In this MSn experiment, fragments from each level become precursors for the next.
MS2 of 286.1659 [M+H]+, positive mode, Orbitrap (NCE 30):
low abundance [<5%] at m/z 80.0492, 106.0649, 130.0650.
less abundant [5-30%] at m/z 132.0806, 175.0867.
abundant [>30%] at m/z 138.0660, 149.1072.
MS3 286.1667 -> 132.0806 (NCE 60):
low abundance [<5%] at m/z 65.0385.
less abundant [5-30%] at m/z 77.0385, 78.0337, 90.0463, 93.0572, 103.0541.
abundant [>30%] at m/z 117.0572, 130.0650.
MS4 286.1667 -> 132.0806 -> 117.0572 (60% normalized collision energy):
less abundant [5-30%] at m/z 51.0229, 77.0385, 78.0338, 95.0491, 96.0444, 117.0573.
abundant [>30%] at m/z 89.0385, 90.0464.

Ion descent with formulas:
C15H20N5O+ -(C6H10N4O)-> C9H10N+ -(CH3)-> C8H7N+
Formula: C15H19N5O
Smiles: Cc1cc(NC(=O)N2CCCC2c2cccnc2)n(C)n1
